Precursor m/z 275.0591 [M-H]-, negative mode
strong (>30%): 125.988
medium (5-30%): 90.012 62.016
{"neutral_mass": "276.0666", "candidate_formulas": "C14H13ClN2O2 (-0.6 ppm), C8H18Cl2N2O4 (+7.3 ppm), C8H15ClF2N2O4 (-8.9 ppm); 45 CHNOPSFCl formulas within 10 ppm", "formula": "C14H13ClN2O2", "smiles": "COc1cc(Cl)cc(C(=O)Nc2cncc(C)c2)c1", "instrument": "Bruker timsTOF Pro 2", "collision_energy": "60 eV", "ccs": "166.7"}
